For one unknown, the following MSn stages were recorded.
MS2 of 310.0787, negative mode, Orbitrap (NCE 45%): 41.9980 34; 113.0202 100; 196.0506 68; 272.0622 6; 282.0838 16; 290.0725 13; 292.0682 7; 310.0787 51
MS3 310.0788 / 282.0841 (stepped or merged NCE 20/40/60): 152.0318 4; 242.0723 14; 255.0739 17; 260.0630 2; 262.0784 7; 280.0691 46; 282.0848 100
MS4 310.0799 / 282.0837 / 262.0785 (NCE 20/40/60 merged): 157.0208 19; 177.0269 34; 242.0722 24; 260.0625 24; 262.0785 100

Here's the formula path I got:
C17H10F2N3O-, minus CO gives C16H10F2N3-, minus FH gives C16H9FN3-
{"adduct": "[M-H]-", "formula": "C17H11F2N3O", "smiles": "O=C(Nc1cnc(-c2ccccc2)nc1)c1ccc(F)c(F)c1"}
